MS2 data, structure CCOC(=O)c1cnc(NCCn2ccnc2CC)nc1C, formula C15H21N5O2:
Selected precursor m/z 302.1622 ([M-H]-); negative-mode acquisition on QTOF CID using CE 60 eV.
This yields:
95.061 999 C5H7N2-
80.037 419 C4H4N2-
107.049 88
108.053 44
119.044 32
107.024 20 C5H3N2O-
